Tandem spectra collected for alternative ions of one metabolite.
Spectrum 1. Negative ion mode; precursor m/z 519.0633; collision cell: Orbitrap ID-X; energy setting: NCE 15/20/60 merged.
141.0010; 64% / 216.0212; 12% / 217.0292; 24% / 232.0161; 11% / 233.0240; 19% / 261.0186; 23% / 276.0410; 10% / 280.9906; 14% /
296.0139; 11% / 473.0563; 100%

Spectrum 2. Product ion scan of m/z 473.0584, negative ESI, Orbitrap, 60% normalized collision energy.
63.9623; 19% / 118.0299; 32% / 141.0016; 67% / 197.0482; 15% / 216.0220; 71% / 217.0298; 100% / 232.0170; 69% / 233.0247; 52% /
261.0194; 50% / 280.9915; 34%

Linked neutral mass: 474.0651 from 519.0633 as [M+HCOO]-; 474.0657 from 473.0584 as [M-H]-
- State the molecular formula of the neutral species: C22H19ClN2O6S
- Key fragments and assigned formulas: from the [M-H]- precursor, 197.0482 C9H10ClN2O-, 141.0016 C6H5O2S-, 118.0299 C7H4NO-, 63.9623 O2S-
- Molecular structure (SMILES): COc1ccc(Cl)cc1N(CC(=O)Nc1ccc2c(c1)OCO2)S(=O)(=O)c1ccccc1
